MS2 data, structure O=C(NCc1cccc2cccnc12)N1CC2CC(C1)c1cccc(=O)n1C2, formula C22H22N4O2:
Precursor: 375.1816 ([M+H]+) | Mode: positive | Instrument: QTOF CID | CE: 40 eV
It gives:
strong (>30%): 142.0658 191.1186
medium (5-30%): 185.0721 148.0766
weak (<5%): 217.0983
